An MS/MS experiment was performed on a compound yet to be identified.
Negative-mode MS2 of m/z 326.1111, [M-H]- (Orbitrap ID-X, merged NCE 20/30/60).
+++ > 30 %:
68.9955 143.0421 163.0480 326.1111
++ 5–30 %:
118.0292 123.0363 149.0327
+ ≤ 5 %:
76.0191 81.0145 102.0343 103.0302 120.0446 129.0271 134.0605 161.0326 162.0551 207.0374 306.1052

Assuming [M-H]-, what neutral mass results? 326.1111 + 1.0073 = 327.1184 Da.
Accurate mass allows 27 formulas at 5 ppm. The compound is C15H16F3N3O2 (-3.3 ppm, 8 rings plus double bonds).
Formulas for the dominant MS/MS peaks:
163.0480 C6H6F3N2-, loss of C9H9NO2
149.0327 C5H4F3N2-, loss of C10H11NO2
143.0421 C6H5F2N2-, loss of C9H10FNO2
123.0363 C6H4FN2-, loss of C9H11F2NO2
68.9955 CF3-, loss of C14H15N3O2
Annotation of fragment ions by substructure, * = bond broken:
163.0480 *Cn1nc(C(F)(F)F)cc1C
149.0327 *n1nc(C(F)(F)F)cc1C
68.9955 *C(F)(F)F
The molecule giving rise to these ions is C(NC(=O)Cn1nc(C(F)(F)F)cc1C)c1ccc(OC)cc1 (C15H16F3N3O2).
